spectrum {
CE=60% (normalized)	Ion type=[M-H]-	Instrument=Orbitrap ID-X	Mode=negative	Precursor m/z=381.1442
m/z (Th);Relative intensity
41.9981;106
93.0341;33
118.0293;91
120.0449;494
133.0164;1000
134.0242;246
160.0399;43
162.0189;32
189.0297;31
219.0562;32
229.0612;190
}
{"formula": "C21H22N2O5", "smiles": "COc1ccccc1CN(CC1CCCO1)C(=O)c1cccc2[nH]c(=O)oc12"}
